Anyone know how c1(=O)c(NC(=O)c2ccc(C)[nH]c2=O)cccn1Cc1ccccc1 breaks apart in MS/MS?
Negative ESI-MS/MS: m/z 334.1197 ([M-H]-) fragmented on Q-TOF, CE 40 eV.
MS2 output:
108.0333;100,
133.0403;8,
135.0194;5,
198.0672;13,
199.0881;10,
210.0912;4,
225.0546;8,
242.0558;5,
243.0655;8,
334.1205;5
CCS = 188.7
